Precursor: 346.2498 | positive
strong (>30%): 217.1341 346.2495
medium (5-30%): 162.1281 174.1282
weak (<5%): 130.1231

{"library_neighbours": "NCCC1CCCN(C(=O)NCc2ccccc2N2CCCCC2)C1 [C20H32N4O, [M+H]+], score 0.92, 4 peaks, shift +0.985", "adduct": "[M+H]+", "candidate_formulas": "C13H31N9S (+0.6 ppm), C20H31N3O2 (+2.6 ppm), C25H31N (-9.1 ppm); 14 CHNOPSFCl formulas within 10 ppm", "formula": "C20H31N3O2", "fragments": "217.1341 C13H17N2O+; 174.1282 C12H16N+; 162.1281 C11H16N+; 130.1231 C7H16NO+", "smiles": "O=C(NCc1ccccc1N1CCCCC1)NCC1CCCC(O)C1", "instrument": "Bruker timsTOF Pro 2", "collision_energy": "20 eV", "ccs": "185.2"}
